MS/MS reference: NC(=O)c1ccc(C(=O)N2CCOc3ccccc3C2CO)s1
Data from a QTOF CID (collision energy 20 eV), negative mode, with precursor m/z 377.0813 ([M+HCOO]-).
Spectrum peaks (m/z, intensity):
intense (above 30% of base peak) at m/z 301.0646 [C15H13N2O3S-].
moderate (5-30%) at m/z 126.0023 [C5H4NOS-],195.0235 [C8H7N2O2S-].
faint (below 5%) at m/z 160.0769 [C10H10NO-],258.0579 [C14H12NO2S-].
CCS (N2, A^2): 180.6
